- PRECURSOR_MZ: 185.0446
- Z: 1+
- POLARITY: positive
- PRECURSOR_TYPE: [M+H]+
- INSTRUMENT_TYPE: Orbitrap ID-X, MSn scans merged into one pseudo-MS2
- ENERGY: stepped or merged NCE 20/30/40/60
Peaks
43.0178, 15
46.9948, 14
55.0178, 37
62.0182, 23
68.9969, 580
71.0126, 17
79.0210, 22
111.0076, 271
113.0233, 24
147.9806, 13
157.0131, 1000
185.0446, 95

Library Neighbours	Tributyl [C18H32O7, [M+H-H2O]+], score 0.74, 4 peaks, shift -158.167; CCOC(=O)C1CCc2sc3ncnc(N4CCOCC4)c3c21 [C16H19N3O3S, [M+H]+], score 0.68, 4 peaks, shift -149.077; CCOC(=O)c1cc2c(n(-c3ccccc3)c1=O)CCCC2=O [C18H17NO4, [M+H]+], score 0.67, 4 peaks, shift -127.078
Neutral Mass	184.0372
Formula	C8H8O5
Smiles	CCOc1cc(C(=O)O)oc(=O)c1
